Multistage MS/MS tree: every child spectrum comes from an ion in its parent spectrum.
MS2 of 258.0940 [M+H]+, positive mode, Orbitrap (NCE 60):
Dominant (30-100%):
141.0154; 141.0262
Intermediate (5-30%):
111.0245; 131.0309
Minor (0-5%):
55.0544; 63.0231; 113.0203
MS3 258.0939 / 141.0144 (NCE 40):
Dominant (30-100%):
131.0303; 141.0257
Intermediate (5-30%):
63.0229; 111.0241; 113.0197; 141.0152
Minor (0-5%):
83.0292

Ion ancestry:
C12H14F2NO3+, minus C5H11NO2 gives C7H3F2O+
Which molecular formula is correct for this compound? C12H13F2NO3. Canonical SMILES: O=C(O)CCCCNC(=O)c1cc(F)ccc1F.
